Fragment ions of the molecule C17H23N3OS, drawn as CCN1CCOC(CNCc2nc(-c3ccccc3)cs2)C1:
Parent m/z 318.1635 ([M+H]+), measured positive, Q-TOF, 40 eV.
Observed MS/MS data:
84.081 3
85.053 8
86.097 2
91.055 4
100.076 9
102.092 2
114.092 48
128.107 4
134.019 38
162.038 100
174.038 30
Collision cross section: 168.3
